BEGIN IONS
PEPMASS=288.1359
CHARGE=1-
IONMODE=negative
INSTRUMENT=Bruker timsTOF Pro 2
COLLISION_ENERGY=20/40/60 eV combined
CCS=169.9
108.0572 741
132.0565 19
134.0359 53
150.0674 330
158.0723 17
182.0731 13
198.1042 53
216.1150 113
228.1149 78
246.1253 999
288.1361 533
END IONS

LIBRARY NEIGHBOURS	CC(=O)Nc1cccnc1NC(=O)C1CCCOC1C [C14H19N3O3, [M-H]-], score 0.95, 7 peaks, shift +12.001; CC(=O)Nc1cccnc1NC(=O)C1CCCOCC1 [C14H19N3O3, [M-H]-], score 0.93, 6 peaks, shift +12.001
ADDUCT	[M-H]-
FORMULA	C15H19N3O3
SMILES	CC(=O)Nc1cccnc1NC(=O)C1CCOC1C1CC1
